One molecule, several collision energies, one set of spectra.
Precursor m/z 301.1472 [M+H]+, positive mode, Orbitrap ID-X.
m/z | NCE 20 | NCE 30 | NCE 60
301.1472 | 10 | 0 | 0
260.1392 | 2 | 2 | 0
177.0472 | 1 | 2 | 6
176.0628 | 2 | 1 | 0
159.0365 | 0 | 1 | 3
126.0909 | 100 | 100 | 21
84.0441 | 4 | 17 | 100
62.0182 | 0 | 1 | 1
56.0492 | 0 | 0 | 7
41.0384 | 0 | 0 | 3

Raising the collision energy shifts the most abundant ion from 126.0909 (C7H12NO+) to 84.0441 (C4H6NO+).
- Annotated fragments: 126.0909 C7H12NO+; 84.0441 C4H6NO+
- Which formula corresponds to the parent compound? C13H18F2N4O2
- Which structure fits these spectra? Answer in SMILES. CC(C)N1CC(NC(=O)c2cc(C(F)F)n(C)n2)CC1=O
- What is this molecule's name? 5-(difluoromethyl)-1-methyl-N-[5-oxo-1-(propan-2-yl)pyrrolidin-3-yl]-1H-pyrazole-3-carboxamide
